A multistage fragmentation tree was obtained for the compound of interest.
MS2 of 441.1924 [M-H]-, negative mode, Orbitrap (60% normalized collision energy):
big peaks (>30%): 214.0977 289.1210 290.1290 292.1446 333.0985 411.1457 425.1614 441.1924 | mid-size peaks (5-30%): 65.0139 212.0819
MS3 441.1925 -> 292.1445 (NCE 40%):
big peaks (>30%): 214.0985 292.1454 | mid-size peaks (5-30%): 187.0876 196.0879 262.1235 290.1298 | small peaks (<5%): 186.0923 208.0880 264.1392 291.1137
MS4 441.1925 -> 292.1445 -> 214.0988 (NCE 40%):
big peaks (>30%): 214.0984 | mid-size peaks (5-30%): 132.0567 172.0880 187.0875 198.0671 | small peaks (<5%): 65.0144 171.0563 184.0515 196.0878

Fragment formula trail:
C26H25N4O3- -(C8H7NO2)-> C18H18N3O- -(C6H6)-> C12H12N3O-
FORMULA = C26H26N4O3
SMILES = COc1cccc(NC(=O)c2cnn3c2NC2=C(C(=O)CC(C)(C)C2)C3c2ccccc2)c1
